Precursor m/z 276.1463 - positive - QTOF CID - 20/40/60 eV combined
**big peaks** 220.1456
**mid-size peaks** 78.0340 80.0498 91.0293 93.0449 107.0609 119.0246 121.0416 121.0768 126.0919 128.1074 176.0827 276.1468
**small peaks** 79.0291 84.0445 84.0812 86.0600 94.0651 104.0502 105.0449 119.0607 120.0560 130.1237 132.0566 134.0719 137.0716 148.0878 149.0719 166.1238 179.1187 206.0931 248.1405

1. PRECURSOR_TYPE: [M+H]+
2. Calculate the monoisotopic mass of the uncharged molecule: 275.1382
3. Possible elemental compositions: C13H17N5O2 (+2.9 ppm), C12H22ClN3O2 (-3.7 ppm), C10H21ClF3N3 (+5.1 ppm), C8H18ClN9 (+6.0 ppm); 12 CHNOPSFCl formulas within 10 ppm
4. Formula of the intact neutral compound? C13H17N5O2
5. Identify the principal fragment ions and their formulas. 128.1074 C7H14NO+; 126.0919 C7H12NO+; 80.0498 C5H6N+
6. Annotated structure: CCCC1CN(C(=O)c2ccc3nnnn3c2)CCO1
